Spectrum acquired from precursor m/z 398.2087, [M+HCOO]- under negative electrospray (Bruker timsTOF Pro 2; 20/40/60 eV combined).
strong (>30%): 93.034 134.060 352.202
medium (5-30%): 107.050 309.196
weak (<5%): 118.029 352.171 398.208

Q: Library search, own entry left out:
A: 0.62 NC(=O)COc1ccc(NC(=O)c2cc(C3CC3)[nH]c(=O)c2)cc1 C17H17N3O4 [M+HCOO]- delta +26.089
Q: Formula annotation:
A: C21H27N3O2
Q: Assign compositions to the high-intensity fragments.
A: 352.202 C21H26N3O2-, 309.196 C20H25N2O-, 134.060 C8H8NO-, 118.029 C7H4NO-, 107.050 C7H7O-, 93.034 C6H5O-
Q: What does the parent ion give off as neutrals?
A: CH2O2 (formic acid from the adduct) to 352.202
Q: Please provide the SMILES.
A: CC(C)N(C)Cc1ccccc1CNC(=O)NC1COc2ccccc21
